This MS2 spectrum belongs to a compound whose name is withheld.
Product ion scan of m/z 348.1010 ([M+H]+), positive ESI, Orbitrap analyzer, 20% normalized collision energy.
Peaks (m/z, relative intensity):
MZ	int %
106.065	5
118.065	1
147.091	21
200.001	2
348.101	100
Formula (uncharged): C16H17N3O4S
Resolved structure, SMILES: Cc1cccc([N+](=O)[O-])c1S(=O)(=O)N1CCC(c2ccccn2)C1
